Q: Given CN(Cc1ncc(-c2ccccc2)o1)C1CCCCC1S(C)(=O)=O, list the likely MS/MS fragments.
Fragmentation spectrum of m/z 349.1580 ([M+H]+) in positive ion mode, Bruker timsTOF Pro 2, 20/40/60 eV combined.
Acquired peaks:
[77.0401:5] [C6H5+]
[81.0712:4] [C6H9+]
[103.0553:76]
[105.0345:7]
[158.0609:100] [C10H8NO+]
[204.1061:31] [C9H18NO2S+]
[349.1583:36] [C18H25N2O3S+]
CCS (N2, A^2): 182.8
